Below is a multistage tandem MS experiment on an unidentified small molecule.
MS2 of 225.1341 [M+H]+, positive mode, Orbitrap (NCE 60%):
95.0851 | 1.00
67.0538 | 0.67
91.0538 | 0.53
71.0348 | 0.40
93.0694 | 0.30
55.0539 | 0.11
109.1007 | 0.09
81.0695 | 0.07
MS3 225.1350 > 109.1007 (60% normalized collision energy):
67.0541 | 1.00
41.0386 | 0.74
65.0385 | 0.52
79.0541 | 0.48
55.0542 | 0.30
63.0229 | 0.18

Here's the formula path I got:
C10H17N4O2+ -(C2H4N4O2)-> C8H13+
1. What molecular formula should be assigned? C10H16N4O2
2. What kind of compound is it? Tetrazoles
3. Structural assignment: O=C(O)CC1(Cn2cnnn2)CCCCC1
